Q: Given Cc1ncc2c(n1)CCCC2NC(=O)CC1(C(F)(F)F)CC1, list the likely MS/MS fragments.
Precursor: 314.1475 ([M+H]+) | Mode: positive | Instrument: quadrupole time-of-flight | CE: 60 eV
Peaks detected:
Medium | 118.0655; 132.0688
Large | 77.0389; 79.0547; 106.0656; 145.0768; 147.0925
CCS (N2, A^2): 168.1
